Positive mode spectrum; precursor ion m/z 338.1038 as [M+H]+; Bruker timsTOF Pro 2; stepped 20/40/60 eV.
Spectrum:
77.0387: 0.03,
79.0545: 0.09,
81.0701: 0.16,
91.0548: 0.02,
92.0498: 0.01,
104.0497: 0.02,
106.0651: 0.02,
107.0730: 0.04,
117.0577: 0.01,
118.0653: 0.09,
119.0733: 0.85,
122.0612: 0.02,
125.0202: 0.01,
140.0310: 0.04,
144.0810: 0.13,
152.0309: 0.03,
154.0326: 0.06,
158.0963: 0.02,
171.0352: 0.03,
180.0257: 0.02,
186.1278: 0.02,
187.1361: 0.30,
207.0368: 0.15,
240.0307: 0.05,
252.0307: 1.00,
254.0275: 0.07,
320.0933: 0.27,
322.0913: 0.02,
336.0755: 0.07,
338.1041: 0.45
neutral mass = 337.0959
precursor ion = C14H19F3NO3S+
fragments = 320.0933 C14H17F3NO2S+; 252.0307 C9H9F3NO2S+; 154.0326 C7H8NOS+; 144.0810 C10H10N+; 119.0733 C8H9N+; 118.0653 C8H8N+; 81.0701 C6H9+; 79.0545 C6H7+
neutral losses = H2O (water) to 320.0933
diagnostic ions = 77.0387 = phenyl
formula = C14H18F3NO3S
rdbe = 5
groups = alcohol, aniline nitrogen, benzene ring, trifluoromethyl
smiles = CN(CC1CCCC1O)c1ccc(S(=O)(=O)C(F)(F)F)cc1
